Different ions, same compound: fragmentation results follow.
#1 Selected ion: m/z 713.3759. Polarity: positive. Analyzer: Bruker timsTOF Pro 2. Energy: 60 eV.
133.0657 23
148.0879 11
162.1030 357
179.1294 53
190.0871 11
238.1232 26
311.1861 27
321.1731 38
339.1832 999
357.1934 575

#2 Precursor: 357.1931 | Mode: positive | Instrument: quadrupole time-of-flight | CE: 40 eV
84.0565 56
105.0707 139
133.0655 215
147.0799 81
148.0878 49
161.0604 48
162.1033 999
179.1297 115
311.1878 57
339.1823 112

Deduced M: 356.1843 from 713.3759 as [2M+H]+; 356.1858 from 357.1931 as [M+H]+.
Formula: C19H24N4O3
Fragments: from the [M+H]+ precursor, 339.1823 C19H23N4O2+; 179.1297 C9H15N4+; 162.1033 C9H12N3+; 133.0655 C9H9O+; 105.0707 C8H9+
Smiles: c1(OC2(C(=O)NCC3CC(c4nncn4C)CC3O)CC2)ccccc1
